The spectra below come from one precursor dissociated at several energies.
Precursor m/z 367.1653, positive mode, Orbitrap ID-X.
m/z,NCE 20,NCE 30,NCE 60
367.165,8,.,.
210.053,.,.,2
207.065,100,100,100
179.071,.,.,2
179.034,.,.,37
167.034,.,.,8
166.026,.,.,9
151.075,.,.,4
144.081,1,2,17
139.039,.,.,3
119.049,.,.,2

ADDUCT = [M+H]+
FRAGMENTS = 207.065 C11H11O4+, 179.034 C9H7O4+, 144.081 C10H10N+
FORMULA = C21H22N2O4
SMILES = COc1cc2c(cc1C(=O)NCCc1c[nH]c3ccccc13)OCCCO2
NAME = N-[2-(1H-indol-3-yl)ethyl]-8-methoxy-3,4-dihydro-2H-1,5-benzodioxepine-7-carboxamide
